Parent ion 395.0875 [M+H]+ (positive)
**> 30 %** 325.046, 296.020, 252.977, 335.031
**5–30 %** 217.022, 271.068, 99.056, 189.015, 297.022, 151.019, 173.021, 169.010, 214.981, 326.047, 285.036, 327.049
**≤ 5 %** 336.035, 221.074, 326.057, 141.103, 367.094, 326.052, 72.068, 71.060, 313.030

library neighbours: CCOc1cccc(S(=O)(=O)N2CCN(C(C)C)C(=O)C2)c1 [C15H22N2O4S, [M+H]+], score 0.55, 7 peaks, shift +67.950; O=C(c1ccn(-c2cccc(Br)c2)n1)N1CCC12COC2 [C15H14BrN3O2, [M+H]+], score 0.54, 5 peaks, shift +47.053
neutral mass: 394.0810
candidate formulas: C15H17F3N2O5S (-2.0 ppm), C11H23ClN2O9S (-2.7 ppm), C13H11F5N6O3 (-2.7 ppm), C15H20ClFN2O5S (+9.3 ppm); 208 CHNOPSFCl formulas within 10 ppm
formula: C15H17F3N2O5S
precursor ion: C15H18F3N2O5S+
fragments: 335.031 C12H10F3N2O4S+, 325.046 C11H12F3N2O4S+, 296.020 C10H9F3NO4S+, 189.015 C8H4F3O2+, 99.056 C4H7N2O+
rdbe: 7
smiles: CC(C)N1CCN(S(=O)(=O)c2ccc(C(=O)O)c(C(F)(F)F)c2)CC1=O
instrument: Bruker timsTOF Pro 2
collision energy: 40 eV
ccs: 190.2
